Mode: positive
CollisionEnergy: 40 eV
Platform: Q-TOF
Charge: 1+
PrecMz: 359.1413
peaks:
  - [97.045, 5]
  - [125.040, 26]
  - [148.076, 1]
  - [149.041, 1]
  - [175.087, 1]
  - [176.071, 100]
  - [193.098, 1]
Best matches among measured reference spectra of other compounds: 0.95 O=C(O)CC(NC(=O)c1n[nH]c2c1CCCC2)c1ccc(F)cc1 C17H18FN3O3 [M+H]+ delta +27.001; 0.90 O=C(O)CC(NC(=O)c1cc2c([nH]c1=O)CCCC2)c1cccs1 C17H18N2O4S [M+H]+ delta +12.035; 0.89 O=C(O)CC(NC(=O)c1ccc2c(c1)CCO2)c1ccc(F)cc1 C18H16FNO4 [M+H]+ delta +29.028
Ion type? [M+H]+
Elemental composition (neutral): C19H19FN2O4
Q: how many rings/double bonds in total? 11
Compound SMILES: O=C(O)CC(NC(=O)c1cc2c([nH]c1=O)CCCC2)c1ccc(F)cc1
